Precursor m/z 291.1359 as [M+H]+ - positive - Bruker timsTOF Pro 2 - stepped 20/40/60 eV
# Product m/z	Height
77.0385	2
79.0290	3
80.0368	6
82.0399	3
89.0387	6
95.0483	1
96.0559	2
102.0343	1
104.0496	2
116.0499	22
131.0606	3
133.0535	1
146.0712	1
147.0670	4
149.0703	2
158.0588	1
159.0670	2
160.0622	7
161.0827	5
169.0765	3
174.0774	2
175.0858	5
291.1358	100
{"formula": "C16H14N6", "rdbe": "13", "smiles": "N#Cc1ccc(CNc2ccc3nnc(C4CC4)n3n2)cc1"}
